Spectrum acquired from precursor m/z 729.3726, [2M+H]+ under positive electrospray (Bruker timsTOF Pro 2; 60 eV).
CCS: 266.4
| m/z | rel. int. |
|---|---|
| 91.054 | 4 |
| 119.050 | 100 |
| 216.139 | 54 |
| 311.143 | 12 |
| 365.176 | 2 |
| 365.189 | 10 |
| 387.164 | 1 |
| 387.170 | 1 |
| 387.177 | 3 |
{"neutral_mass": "364.1821", "formula": "C19H28N2O3S", "fragments": "365.189 C19H29N2O3S+, 216.139 C14H18NO+, 119.050 C8H7O+, 91.054 C7H7+", "smiles": "C1CC(N(C2CCC2)S(C)(=O)=O)CCN(C(=O)c2cccc(C)c2)C1"}
